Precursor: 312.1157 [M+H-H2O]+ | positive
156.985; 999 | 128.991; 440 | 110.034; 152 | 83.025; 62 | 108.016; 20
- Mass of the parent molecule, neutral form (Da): 329.1194
- Anyone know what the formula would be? C16H21ClFNO3
- Formula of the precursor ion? C16H20ClFNO2+
- Candidate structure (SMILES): CC(C)(CNC(=O)c1cc(Cl)ccc1F)C1(O)CCOCC1
- Instrument: Bruker timsTOF Pro 2
- Which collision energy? 60 eV
- Collision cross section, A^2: 173.8
